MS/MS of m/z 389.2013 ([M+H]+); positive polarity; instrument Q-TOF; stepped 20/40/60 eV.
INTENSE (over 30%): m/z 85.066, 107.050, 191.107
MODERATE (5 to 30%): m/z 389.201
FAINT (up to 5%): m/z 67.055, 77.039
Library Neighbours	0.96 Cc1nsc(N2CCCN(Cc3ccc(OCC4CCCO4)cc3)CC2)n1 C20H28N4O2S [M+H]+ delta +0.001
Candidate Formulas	C14H27F3N4O5 (+1.7 ppm), C18H35Cl2FO3 (-1.8 ppm), C20H28N4O2S (+1.9 ppm), C19H33ClN2O2S (-2.8 ppm); 85 CHNOPSFCl formulas within 10 ppm
Formula	C20H28N4O2S
Fragments	191.107 C12H15O2+, 107.050 C7H7O+, 85.066 C5H9O+, 67.055 C5H7+
Rdbe	9
Smiles	CCc1nsc(N2CCN(Cc3ccc(OCC4CCCO4)cc3)CC2)n1
